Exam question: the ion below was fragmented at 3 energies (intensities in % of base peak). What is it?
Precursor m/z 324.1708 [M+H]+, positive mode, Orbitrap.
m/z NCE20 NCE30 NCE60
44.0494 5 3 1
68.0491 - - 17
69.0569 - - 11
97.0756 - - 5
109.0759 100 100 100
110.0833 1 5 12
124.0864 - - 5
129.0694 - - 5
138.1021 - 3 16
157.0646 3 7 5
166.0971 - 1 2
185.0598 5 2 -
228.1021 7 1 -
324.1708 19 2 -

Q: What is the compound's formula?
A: C19H21N3O2
Q: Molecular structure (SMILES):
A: Cc1nn(C)cc1CN(C)C(=O)COc1ccc2ccccc2c1
